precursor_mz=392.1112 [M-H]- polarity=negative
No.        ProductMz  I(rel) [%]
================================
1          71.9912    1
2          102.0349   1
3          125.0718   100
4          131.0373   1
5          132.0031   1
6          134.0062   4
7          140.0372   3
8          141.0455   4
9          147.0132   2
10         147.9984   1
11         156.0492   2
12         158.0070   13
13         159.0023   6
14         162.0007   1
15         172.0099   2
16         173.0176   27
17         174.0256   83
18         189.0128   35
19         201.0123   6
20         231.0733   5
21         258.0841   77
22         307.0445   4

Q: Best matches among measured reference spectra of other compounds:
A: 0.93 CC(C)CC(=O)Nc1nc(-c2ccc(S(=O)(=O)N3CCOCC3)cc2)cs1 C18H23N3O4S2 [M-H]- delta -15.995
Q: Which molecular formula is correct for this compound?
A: C18H23N3O3S2
Q: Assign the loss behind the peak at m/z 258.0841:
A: C4H8NO2S
Q: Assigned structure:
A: CCCCC(=O)Nc1nc(-c2ccc(S(=O)(=O)N3CCCC3)cc2)cs1
Q: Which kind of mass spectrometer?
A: Bruker timsTOF Pro 2
Q: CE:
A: 60 eV
Q: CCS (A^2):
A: 204.5
